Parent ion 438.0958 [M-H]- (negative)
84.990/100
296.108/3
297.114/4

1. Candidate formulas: C24H16F3NO4 (-0.2 ppm), C21H21Cl2F2N3O (+0.2 ppm), C11H24ClFN5O8P (-1.0 ppm); 130 CHNOPSFCl formulas within 5 ppm
2. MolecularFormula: C24H16F3NO4
3. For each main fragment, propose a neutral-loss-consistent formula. 296.108 C21H14NO-, 84.990 CF3O-
4. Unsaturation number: 16
5. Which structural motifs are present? carboxylic acid, ketone, benzene ring, indole, trifluoromethyl
6. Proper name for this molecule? Tiplaxtinin
7. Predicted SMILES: O=C(O)C(=O)c1cn(Cc2ccccc2)c2ccc(-c3ccc(OC(F)(F)F)cc3)cc12
8. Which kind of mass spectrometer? Orbitrap ID-X
9. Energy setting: 60% (normalized)
